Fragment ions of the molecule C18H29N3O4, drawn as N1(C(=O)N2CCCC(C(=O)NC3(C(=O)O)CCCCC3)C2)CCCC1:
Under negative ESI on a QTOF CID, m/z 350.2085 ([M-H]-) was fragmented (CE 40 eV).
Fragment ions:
mass/charge    Intensity %    annotation
142.0876       99             C7H12NO2-
180.1396       100            C11H18NO-
192.1396       5              C12H18NO-
224.1412       3              C11H18N3O2-
279.1353       29             C14H19N2O4-
306.2215       7              C17H28N3O2-
350.2104       14             C18H28N3O4-
Ion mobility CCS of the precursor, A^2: 190.1
